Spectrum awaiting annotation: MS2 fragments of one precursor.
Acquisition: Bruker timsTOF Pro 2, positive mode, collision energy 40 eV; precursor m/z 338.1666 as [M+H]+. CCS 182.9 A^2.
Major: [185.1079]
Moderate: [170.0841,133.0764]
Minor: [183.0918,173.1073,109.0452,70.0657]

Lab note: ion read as [M+H]+, so M = 338.1666 - 1.0073 = 337.1593 Da.
36 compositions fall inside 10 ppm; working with C20H20FN3O (+0.8 ppm; RDBE 12).
Fragments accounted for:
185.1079 C12H13N2+, loss of C8H8FNO
170.0841 C11H10N2+, loss of C9H11FNO
133.0764 C8H9N2+, loss of C12H12FNO
Portions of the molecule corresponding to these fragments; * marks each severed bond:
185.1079 *CCCC(*)c1nc2cc(C)ccc2[nH]1
170.0841 *CCC(*)c1nc2cc(C)ccc2[nH]1
133.0764 *c1nc2cc(C)ccc2[nH]1
Identified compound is 2-(4-fluorophenyl)-1-[2-(5-methyl-1H-1,3-benzodiazol-2-yl)pyrrolidin-1-yl]ethan-1-one; C20H20FN3O; C1CC(c2nc3cc(C)ccc3[nH]2)N(C(=O)Cc2ccc(F)cc2)C1
A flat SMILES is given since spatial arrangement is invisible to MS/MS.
